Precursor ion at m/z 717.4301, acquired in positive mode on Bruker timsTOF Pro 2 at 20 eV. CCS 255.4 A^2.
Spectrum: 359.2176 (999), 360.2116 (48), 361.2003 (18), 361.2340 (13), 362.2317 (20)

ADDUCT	[2M+H]+
FORMULA	C18H26N6O2
